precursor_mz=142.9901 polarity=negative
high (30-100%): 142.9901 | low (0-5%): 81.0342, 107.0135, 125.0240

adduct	[M-H]-
formula	C6H5ClO2
neutral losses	ClH (hydrogen chloride) to 107.0135
class	Benzenediols
name	4-Chlorocatechol
smiles	Oc1ccc(Cl)cc1O
instrument	Orbitrap ID-X
collision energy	20% (normalized)
